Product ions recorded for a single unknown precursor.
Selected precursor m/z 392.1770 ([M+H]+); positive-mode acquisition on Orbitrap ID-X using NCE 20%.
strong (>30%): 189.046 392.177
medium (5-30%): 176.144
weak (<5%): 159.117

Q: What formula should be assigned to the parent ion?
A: C23H23FN3O2+
Q: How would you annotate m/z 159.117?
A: C12H15+
Q: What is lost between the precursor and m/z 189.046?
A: C13H17NO
Q: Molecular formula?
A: C23H22FN3O2
Q: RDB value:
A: 14
Q: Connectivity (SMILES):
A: O=C(NCC1(c2ccccc2)CCCC1)C(=O)Nc1cnc2c(F)cccc2c1
